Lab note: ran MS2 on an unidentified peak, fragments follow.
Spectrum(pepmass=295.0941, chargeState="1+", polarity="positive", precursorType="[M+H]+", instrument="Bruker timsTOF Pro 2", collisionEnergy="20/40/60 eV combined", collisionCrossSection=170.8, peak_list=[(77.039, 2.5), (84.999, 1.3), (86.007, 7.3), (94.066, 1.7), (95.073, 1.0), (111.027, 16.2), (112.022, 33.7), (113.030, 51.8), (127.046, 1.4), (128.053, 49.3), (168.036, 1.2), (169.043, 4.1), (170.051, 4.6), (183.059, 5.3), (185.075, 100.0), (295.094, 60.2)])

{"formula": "C14H18N2OS2", "smiles": "CC(C)c1ncc(C(=O)N(C)C(C)c2cccs2)s1"}
